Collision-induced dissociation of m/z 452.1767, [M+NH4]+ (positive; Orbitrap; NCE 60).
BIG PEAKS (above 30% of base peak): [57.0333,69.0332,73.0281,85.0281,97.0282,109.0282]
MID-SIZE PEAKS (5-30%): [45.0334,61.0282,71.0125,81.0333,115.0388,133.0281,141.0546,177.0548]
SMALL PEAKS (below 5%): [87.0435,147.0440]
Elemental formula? C18H26O12. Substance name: 2-(4-Hydroxy-3-methoxyphenoxy)-6-[(3,4,5-trihydroxyoxan-2-yl)oxymethyl]oxane-3,4,5-triol. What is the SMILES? O1C(COC2OCC(O)C(O)C2O)C(O)C(O)C(O)C1Oc1ccc(O)c(OC)c1. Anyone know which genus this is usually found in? Atractylodes.
